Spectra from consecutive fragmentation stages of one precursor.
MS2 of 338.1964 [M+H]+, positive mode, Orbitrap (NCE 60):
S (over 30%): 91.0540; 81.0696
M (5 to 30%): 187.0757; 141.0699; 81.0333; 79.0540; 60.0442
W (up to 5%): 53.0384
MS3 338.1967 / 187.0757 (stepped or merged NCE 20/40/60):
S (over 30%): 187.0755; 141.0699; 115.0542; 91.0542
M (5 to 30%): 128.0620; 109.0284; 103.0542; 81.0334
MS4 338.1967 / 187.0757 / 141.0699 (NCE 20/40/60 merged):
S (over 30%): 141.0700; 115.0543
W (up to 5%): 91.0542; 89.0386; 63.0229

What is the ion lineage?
C18H28NO5+, minus C6H17NO3 gives C12H11O2+, minus CH2O2 gives C11H9+
Formula	C18H27NO5
Class	Benzenoids / Benzene and substituted derivatives
Smiles	CC(C)(O)CC(CO)NC(=O)CC(O)CC(=O)Cc1ccccc1
